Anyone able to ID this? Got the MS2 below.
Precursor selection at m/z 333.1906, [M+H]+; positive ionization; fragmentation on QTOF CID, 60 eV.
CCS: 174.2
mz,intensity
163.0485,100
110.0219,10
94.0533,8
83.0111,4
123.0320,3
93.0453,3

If [M+H]+ is correct, the neutral compound is 333.1906 - 1.0073 = 332.1833 Da.
The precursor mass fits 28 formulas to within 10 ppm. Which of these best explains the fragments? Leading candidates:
C10H21FN10O2 +0.1 ppm, 100%
C15H23F3N4O +2.8 ppm, 100%
C13H20N10O +3.5 ppm, 100%
C17H24N4O3 -4.6 ppm, 100%
Product-ion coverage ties C15H23F3N4O with C13H20N10O; formula assigned as C15H23F3N4O (+2.8 ppm, RDBE 5).
Fragment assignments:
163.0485 C6H6F3N2+, loss of C9H18N2O
83.0111 C2H2F3+, loss of C13H22N4O
Confirmed: CC(C)CC1C(=O)NCCCN1Cc1ccn(CC(F)(F)F)n1 (C15H23F3N4O).
